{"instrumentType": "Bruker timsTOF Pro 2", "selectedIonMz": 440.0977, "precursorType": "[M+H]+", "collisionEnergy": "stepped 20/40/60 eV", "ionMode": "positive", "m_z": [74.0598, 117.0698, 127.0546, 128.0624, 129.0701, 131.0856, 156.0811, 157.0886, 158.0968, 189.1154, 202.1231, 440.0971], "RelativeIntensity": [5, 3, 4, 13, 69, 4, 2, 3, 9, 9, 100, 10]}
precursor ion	C22H23BrN3O2+
fragments	202.1231 C13H16NO+; 129.0701 C10H9+; 128.0624 C10H8+
formula	C22H22BrN3O2
name	4'-({3-[(3-bromophenyl)methyl]-1,2,4-oxadiazol-5-yl}methyl)-2,3-dihydrospiro[indene-1,2'-morpholine]
smiles	Brc1cccc(Cc2noc(CN3CCOC4(CCc5ccccc54)C3)n2)c1
